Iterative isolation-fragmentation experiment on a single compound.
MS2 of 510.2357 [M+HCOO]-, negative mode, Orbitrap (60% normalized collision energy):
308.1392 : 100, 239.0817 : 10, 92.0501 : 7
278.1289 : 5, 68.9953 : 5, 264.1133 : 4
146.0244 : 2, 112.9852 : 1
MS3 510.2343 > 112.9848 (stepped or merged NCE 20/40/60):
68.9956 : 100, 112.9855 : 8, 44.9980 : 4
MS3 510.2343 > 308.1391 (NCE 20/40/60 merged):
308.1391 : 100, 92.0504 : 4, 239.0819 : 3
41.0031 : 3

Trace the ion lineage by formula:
C26H32N5O6- -(C8H14N2O4)-> C18H18N3O2-
Deduce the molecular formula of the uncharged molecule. C25H31N5O4. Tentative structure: O=C(NCCN1CCOCC1)Nc1ccc(C(=O)C=Cc2cccc(N3CCOCC3)n2)cc1.
